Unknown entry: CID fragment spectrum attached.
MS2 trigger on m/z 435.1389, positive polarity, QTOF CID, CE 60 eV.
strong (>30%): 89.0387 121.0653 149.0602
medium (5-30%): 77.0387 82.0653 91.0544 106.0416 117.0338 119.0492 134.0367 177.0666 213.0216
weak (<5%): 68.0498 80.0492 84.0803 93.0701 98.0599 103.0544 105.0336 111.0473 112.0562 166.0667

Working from [M+H]+: M = 435.1389 - 1.0073 = 434.1316 Da.
251 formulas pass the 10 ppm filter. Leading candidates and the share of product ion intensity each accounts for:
C19H17F3N6O3 +0.5 ppm, 100%
C17H19F5N6S +1.0 ppm, 100%
C21H23FN2O5S +1.0 ppm, 100%
No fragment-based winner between C21H23FN2O5S and C19H17F3N6O3; C21H23FN2O5S is assigned (+1.0 ppm, RDBE 11).
Given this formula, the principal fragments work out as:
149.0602 C9H9O2+, loss of C12H15FN2O3S
121.0653 C8H9O+, loss of C13H15FN2O4S
91.0544 C7H7+, loss of C14H17FN2O5S; benzyl/tropylium
89.0387 C7H5+, loss of C14H19FN2O5S
82.0653 C5H8N+, loss of C16H16FNO5S
Candidate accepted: c1(F)ccc(NC(=O)C2CCN(S(=O)(=O)c3ccc(CC(=O)OC)cc3)CC2)cc1, C21H23FN2O5S.
